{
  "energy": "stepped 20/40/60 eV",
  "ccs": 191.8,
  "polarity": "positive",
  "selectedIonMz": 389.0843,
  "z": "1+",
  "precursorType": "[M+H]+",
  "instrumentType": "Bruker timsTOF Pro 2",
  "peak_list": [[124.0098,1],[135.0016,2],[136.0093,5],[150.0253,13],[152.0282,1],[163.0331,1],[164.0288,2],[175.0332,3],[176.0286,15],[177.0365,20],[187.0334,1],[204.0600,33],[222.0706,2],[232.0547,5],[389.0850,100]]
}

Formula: C18H17ClN4O2S
Rdbe: 12
Groups: amide; methoxy; benzene ring; pyrrolidine; thiophene; pyrimidine; aryl chloride
Smiles: COc1ccc(NC(=O)C2CCCN2c2ncnc3sccc23)c(Cl)c1
Name: N-(2-chloro-4-methoxyphenyl)-1-{thieno[2,3-d]pyrimidin-4-yl}pyrrolidine-2-carboxamide
